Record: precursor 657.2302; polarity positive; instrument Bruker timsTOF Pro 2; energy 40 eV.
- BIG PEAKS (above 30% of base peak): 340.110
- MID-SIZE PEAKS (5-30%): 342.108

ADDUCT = [2M+Na]+
FORMULA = C16H19N3O2S
RDBE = 9
